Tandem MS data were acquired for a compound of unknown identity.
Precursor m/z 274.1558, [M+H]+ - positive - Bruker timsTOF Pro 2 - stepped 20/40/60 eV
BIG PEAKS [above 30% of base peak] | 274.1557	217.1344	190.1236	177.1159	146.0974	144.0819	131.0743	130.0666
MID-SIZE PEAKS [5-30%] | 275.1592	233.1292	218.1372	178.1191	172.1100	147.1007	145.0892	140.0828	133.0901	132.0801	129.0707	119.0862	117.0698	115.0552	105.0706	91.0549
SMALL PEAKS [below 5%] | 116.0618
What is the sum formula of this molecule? C15H19N3O2. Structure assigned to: 4-[(4-methyl-1,2,5-oxadiazol-3-yl)methyl]-2-(2-methylphenyl)morpholine. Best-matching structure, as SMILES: c1(C)ccccc1C1CN(Cc2nonc2C)CCO1.
